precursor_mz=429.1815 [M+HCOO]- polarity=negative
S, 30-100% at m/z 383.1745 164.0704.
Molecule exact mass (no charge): 384.1838
Give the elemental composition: C25H24N2O2
In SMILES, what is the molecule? Cc1ccc(OCC(=O)NCC(c2ccccc2)c2c[nH]c3ccccc23)cc1
Which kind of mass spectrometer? Orbitrap ID-X
Which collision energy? NCE 20%
